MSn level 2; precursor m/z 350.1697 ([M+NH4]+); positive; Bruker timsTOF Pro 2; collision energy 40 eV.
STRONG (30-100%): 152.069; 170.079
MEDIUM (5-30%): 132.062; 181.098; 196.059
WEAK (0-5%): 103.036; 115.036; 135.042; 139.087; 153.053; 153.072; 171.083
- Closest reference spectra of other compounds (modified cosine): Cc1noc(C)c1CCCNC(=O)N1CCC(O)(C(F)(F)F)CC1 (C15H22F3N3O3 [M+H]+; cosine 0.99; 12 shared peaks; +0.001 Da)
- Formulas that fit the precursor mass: C17H23ClF2O2 (+1.2 ppm), C17H20N2O5 (-4.1 ppm), C13H16F4N6 (-4.2 ppm), C15H22ClF5 (+8.6 ppm); 61 CHNOPSFCl formulas within 10 ppm
- MolecularFormula: C17H20N2O5
- Major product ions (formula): 196.059 C9H10NO4+, 181.098 C9H13N2O2+, 170.079 C8H12NO3+
- Ring/double-bond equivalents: 9
- Enter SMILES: Cc1ccc(N2CCC(C(=O)N3CCOC(C(=O)O)C3)C2=O)cc1
